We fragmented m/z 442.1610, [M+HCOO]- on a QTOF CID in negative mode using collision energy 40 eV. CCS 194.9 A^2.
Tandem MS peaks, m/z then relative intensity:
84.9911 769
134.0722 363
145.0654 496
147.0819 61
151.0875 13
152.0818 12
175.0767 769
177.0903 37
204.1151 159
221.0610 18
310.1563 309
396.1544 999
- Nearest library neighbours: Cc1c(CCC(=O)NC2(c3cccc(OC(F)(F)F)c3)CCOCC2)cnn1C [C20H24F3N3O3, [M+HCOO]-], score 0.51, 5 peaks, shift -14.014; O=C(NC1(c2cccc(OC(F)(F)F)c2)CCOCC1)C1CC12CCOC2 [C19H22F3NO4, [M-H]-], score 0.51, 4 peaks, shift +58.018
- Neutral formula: C19H22F3N3O3
- Identify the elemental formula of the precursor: C20H23F3N3O5-
- Main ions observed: 396.1544 C19H21F3N3O3-, 175.0767 C11H11O2-, 145.0654 C10H9O-, 134.0722 C7H8N3-, 84.9911 CF3O-
- Functional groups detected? amide, benzene ring, pyrazole, trifluoromethyl
- Output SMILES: Cn1cc(CCC(=O)NC2(c3cccc(OC(F)(F)F)c3)CCOCC2)cn1
